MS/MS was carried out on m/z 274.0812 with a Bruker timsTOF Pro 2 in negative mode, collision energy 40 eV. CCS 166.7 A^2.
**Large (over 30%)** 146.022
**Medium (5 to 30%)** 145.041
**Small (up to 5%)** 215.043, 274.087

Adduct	[M-H]-
Formula	C11H12F3N3O2
Fragments	215.043 C9H6F3N2O-, 146.022 C6H3F3N-, 145.041 C8H5N2O-
Smiles	O=C(NC1CNCC1O)c1ccc(C(F)(F)F)nc1
Name	rac-N-[(3R,4S)-4-hydroxypyrrolidin-3-yl]-6-(trifluoromethyl)pyridine-3-carboxamide
